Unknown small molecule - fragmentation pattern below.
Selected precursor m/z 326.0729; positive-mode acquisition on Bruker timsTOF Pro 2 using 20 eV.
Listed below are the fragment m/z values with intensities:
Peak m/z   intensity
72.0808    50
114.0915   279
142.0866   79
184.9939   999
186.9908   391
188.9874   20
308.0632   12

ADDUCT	[M+H]+
FORMULA	C14H16ClN3O2S
SMILES	CC(=O)NC(C(=O)Nc1nc2ccc(Cl)cc2s1)C(C)C
